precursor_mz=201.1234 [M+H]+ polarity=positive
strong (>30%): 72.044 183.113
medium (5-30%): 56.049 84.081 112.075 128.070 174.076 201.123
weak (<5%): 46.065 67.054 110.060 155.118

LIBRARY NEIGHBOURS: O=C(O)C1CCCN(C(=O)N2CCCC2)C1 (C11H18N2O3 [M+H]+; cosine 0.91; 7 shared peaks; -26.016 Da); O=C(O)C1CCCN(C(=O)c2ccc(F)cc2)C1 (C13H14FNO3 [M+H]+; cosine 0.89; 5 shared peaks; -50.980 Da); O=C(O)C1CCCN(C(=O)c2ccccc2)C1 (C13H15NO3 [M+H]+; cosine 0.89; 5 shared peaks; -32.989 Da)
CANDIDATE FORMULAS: C9H16N2O3 (+0.2 ppm)
FORMULA: C9H16N2O3
RDBE: 3
SMILES: C1C(C(=O)O)CCCN1C(=O)N(C)C
NAME: 1-(dimethylcarbamoyl)piperidine-3-carboxylic acid
INSTRUMENT: Orbitrap ID-X
COLLISION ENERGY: NCE 20/30/60 merged
